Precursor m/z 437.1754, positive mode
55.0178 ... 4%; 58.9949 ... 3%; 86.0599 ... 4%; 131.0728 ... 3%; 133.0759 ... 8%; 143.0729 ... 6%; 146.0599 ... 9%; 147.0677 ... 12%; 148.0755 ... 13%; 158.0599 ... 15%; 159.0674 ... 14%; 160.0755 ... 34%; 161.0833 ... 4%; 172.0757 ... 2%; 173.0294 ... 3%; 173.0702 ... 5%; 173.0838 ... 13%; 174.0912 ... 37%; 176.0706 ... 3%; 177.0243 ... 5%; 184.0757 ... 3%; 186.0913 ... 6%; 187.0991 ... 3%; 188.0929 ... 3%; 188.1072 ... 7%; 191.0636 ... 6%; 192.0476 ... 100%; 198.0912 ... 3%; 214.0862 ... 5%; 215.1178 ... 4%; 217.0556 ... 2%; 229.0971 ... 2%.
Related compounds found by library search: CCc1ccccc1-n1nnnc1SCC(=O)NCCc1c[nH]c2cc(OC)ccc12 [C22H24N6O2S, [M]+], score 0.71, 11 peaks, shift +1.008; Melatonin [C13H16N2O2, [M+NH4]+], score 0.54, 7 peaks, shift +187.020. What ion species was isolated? [M+H]+. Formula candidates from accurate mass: C22H24N6O2S (0.0 ppm), C17H27F3N6S2 (-2.2 ppm), C30H25FS (+4.6 ppm); 107 CHNOPSFCl formulas within 5 ppm. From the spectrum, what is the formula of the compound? C22H24N6O2S. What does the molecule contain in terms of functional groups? amide; methoxy; thioether; benzene ring; indole. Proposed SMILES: C(=O)(NCCc1c[nH]c2cc(OC)ccc12)C(C)Sc1nnnn1-c1cccc(C)c1. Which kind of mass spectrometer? Orbitrap ID-X. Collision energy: 60% (normalized).
